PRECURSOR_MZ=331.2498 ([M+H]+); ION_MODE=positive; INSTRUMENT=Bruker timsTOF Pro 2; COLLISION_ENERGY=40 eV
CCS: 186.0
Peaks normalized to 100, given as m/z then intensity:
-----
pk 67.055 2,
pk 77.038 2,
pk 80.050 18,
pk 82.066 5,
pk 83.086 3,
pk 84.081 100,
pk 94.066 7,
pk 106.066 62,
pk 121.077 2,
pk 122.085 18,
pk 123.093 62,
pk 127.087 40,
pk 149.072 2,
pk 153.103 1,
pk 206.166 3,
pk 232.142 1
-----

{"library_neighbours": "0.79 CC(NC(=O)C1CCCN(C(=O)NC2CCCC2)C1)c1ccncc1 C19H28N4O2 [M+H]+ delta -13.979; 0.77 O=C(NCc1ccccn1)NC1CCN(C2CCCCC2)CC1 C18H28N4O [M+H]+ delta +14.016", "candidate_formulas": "C19H30N4O (+1.7 ppm), C9H28F2N10O (+2.9 ppm), C19H35FOS (+9.9 ppm); 11 CHNOPSFCl formulas within 10 ppm", "formula": "C19H30N4O", "fragments": "127.087 C6H11N2O+, 123.093 C7H11N2+, 122.085 C7H10N2+, 106.066 C7H8N+, 94.066 C6H8N+, 84.081 C5H10N+, 82.066 C5H8N+, 80.050 C5H6N+", "groups": "secondary amine, urea, pyridine, piperidine", "smiles": "CC(NC1CCN(C(=O)NC2CCCCC2)CC1)c1ccncc1"}
